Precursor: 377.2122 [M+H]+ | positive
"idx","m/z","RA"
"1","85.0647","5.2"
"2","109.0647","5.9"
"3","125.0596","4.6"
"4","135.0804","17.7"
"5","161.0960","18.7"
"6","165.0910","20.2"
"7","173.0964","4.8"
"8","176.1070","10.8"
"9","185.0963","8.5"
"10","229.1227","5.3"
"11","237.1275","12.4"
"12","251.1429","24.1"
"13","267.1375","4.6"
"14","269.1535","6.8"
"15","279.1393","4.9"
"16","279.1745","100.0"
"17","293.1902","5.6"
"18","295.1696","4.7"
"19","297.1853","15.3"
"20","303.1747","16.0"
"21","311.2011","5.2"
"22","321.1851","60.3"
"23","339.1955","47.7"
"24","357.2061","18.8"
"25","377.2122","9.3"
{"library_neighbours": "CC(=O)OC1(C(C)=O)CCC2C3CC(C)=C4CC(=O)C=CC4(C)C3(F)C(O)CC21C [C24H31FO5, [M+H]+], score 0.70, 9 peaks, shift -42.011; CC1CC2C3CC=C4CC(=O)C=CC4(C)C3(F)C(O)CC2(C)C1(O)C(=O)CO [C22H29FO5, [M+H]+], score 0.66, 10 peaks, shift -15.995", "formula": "C22H29FO4", "fragments": "357.2061 C22H29O4+; 339.1955 C22H27O3+; 321.1851 C22H25O2+; 279.1745 C20H23O+; 251.1429 C18H19O+; 165.0910 C10H13O2+; 161.0960 C11H13O+; 135.0804 C9H11O+", "neutral_losses": "FH (hydrogen fluoride) to 357.2061", "class": "Steroids and steroid derivatives / Pregnane steroids", "groups": "ketone; alcohol; steroid-type tetracycle", "smiles": "C1=CC2(C)C(=CC1=O)C(C)CC1C3CCC(O)(C(C)=O)C3(C)CC(O)C12F", "name": "fluorometholone", "instrument": "Orbitrap ID-X", "collision_energy": "15% (normalized)"}
